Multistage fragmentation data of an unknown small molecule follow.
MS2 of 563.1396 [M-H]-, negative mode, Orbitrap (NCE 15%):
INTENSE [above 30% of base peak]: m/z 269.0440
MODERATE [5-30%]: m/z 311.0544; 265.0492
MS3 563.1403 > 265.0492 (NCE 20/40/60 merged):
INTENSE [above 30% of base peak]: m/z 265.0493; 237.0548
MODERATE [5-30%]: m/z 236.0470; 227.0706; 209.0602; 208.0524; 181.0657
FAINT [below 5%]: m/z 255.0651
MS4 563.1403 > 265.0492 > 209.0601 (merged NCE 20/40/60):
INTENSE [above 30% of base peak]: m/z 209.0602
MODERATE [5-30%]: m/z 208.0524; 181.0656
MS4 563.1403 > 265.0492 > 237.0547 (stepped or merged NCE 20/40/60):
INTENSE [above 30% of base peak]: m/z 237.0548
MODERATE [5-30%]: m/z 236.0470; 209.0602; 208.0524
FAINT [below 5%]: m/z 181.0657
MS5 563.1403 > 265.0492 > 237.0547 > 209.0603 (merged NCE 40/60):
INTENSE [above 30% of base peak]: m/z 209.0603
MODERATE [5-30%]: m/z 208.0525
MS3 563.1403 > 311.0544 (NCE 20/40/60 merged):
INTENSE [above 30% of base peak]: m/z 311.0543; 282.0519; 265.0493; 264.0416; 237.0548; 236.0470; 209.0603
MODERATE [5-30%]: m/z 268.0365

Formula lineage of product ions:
C26H27O14- -(C10H18O10)-> C16H9O4- -(C2O2)-> C14H9O2-
C26H27O14- -(C10H18O10)-> C16H9O4- -(CO)-> C15H9O3- -(CO)-> C14H9O2-
C26H27O14- -(C9H16O8)-> C17H11O6-
Which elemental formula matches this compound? C26H28O14
What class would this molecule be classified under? Anthraquinones
Assigned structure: O=C1c2ccccc2C(=O)c2c1cc(OC1OC(COC3OCC(O)C(O)C3O)C(O)C(O)C1O)c(CO)c2O
Best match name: Lucidin-3-O-primveroside
